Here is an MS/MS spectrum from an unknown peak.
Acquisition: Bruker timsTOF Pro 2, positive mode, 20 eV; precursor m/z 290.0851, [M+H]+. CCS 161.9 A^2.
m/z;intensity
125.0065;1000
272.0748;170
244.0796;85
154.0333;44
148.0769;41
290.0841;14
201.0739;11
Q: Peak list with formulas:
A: 272.0748 C15H14NO2S+, 244.0796 C14H14NOS+, 154.0333 C7H8NOS+, 148.0769 C9H10NO+, 125.0065 C6H5OS+
Q: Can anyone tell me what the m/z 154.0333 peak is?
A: C7H8NOS+
Q: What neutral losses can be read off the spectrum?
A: H2O (water) to 272.0748; CH2O2 (formic acid (or H2O + CO)) to 244.0796
Q: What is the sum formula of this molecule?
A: C15H15NO3S
Q: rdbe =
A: 9
Q: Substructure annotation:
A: carboxylic acid, amide, benzene ring, thiophene
Q: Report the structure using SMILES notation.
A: Cc1cscc1C(=O)NCC(C(=O)O)c1ccccc1
